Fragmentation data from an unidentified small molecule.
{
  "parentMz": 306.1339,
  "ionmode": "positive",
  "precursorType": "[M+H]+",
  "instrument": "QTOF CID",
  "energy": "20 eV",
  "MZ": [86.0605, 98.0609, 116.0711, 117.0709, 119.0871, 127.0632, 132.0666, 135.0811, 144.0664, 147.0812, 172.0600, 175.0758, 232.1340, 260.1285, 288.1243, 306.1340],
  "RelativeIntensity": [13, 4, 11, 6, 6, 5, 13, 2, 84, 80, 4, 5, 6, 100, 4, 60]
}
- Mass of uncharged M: 305.1263
- Which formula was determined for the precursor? C16H20NO5+
- Note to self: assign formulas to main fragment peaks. 260.1285 C15H18NO3+, 232.1340 C14H18NO2+, 147.0812 C10H11O+, 144.0664 C6H10NO3+, 132.0666 C5H10NO3+, 117.0709 C9H9+, 116.0711 C5H10NO2+, 86.0605 C4H8NO+
- What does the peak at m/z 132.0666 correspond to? C5H10NO3+
- Losses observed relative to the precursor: CH2O2 (formic acid (or H2O + CO)) to 260.1285
- Suggest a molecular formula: C16H19NO5
- DBE: 8
- Key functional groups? carboxylic acid; amide; benzene ring; morpholine
- Candidate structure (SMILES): O=C(O)C1COCCN1C(=O)COc1ccc2c(c1)CCC2
